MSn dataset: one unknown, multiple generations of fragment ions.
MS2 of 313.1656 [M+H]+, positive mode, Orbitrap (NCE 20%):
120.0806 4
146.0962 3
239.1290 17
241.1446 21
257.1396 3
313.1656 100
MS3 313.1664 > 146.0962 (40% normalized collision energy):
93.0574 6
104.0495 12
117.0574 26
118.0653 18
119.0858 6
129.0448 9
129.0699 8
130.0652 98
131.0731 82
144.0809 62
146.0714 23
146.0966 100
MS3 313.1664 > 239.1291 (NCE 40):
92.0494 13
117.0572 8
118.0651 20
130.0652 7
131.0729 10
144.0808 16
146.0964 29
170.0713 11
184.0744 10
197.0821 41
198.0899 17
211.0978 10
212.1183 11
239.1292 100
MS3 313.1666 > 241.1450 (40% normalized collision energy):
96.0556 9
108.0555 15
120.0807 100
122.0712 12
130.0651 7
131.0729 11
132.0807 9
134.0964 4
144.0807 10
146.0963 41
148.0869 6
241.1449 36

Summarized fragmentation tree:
C17H21N4O2+ -(C7H9N3O2)-> C10H12N+
C17H21N4O2+ -(C3H6O2)-> C14H15N4+
C17H21N4O2+ -(C3H4O2)-> C14H17N4+
FORMULA: C17H20N4O2
SMILES: CCOC(=O)c1nccc(N2CCCC(c3ccncc3)C2)n1
